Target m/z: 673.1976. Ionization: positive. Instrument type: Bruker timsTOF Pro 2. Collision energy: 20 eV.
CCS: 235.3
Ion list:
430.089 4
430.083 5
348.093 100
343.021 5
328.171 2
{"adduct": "[2M+Na]+", "formula": "C15H14F3N3O2"}
